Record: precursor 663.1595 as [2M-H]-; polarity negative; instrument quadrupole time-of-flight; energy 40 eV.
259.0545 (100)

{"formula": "C16H16N2O4S", "precursor_ion": "C32H31N4O8S2-", "smiles": "CNC(=O)c1cnc(C=Cc2cccc(OCCC(=O)O)c2)s1", "name": "3-(3-{2-[5-(methylcarbamoyl)-1,3-thiazol-2-yl]ethenyl}phenoxy)propanoic acid"}
